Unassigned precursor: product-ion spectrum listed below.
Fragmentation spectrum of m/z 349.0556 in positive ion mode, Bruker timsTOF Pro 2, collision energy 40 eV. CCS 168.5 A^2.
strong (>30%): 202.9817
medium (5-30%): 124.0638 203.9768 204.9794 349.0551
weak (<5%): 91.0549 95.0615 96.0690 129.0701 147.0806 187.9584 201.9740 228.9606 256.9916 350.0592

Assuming [M+H]+, what neutral mass results? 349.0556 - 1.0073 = 348.0483 Da.
The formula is C16H17BrN2O2 (+2.8 ppm, RDBE 9).
Explaining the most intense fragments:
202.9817 C6H8BrN2O+, loss of C10H10O
187.9584 C5H5BrN2O+, loss of C11H13O
124.0638 C6H8N2O+, loss of C10H10BrO
91.0549 C7H7+, loss of C9H11BrN2O2; benzyl/tropylium
Candidate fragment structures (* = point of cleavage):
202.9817 *Nc1cc(Br)c(=O)n(C)c1
187.9584 *Nc1cc(Br)c(=O)n(*)c1
124.0638 *Nc1cc(*)c(=O)n(C)c1
91.0549 *Cc1ccccc1
The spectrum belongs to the C16H17BrN2O2 compound Cn1cc(NC(=O)CCCc2ccccc2)cc(Br)c1=O.
